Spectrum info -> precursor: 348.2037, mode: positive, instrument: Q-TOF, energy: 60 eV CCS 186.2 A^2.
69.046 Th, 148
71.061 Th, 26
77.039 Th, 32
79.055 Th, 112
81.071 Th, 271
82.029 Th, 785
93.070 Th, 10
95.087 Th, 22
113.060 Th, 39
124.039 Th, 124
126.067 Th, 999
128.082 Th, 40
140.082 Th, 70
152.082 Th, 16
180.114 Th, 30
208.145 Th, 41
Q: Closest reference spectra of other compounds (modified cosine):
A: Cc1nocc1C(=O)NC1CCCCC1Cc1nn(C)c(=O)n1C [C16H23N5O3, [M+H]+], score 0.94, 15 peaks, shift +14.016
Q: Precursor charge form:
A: [M+H]+
Q: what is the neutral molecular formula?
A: C17H25N5O3
Q: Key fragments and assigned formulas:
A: 208.145 C11H18N3O+, 140.082 C6H10N3O+, 128.082 C5H10N3O+, 126.067 C5H8N3O+, 124.039 C6H6NO2+, 82.029 C4H4NO+, 81.071 C6H9+, 79.055 C6H7+
Q: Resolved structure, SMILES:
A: Cc1noc(C)c1C(=O)NC1CCCCC1Cc1nn(C)c(=O)n1C
